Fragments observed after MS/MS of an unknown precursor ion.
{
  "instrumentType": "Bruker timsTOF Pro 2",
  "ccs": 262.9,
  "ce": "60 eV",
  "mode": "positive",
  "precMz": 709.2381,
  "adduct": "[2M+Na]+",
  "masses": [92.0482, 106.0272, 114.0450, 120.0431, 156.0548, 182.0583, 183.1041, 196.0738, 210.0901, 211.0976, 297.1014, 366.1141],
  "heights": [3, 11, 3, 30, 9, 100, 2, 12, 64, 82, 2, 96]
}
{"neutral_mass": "343.1242", "precursor_ion": "C38H42N2NaO6S2+", "fragments": "366.1141 C19H21NNaO3S+, 210.0901 C12H13NNaO+, 196.0738 C11H11NNaO+, 182.0583 C10H9NNaO+, 156.0548 C9H9NaO+, 120.0431 C5H7NNaO+", "formula": "C19H21NO3S", "rdbe": "10", "smiles": "c1cccc(C(NC(=O)CS(=O)c2cccc(OC)c2)C2CC2)c1"}
